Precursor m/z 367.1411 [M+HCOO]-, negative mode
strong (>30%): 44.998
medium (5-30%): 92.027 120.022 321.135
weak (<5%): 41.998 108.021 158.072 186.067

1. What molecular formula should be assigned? C18H18N4O2
2. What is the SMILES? COc1ccc(C(=O)NCc2cncc(-c3cnn(C)c3)c2)cc1
3. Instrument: Orbitrap ID-X, MSn scans merged into one pseudo-MS2
4. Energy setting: merged NCE 15/20/40/60
